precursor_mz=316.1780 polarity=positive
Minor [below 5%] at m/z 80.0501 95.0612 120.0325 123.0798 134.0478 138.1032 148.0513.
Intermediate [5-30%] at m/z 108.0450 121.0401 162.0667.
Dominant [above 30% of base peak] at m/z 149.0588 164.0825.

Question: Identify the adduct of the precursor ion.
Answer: [M+H]+
Question: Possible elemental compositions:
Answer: C11H24F3N5S (+0.9 ppm), C14H26N3O3P (-1.4 ppm), C16H21N5O2 (+3.8 ppm), C13H27F2NO3S (+8.7 ppm); 22 CHNOPSFCl formulas within 10 ppm
Question: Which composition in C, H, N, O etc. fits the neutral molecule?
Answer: C16H21N5O2
Question: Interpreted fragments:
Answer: 164.0825 C8H10N3O+; 162.0667 C8H8N3O+; 121.0401 C6H5N2O+; 108.0450 C6H6NO+
Question: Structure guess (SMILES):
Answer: C(=O)(NCc1cccnc1OCC)Nc1ccc(N(C)C)nc1
Question: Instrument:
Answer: Bruker timsTOF Pro 2
Question: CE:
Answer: 40 eV
Question: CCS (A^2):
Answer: 183.3
